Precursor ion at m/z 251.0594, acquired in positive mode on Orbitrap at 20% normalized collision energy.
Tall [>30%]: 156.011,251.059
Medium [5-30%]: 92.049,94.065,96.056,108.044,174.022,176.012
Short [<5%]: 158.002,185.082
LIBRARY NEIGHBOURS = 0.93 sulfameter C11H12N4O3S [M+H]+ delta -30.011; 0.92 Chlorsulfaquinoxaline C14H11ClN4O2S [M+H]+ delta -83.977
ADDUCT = [M+H]+
FORMULA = C10H10N4O2S
PRECURSOR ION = C10H11N4O2S+
FRAGMENTS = 156.011 C6H6NO2S+, 96.056 C4H6N3+, 94.065 C6H8N+, 92.049 C6H6N+
CLASS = Benzene and substituted derivatives / Benzenesulfonamides
NAME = sulfadiazine
SMILES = Nc1ccc(S(=O)(=O)Nc2ncccn2)cc1
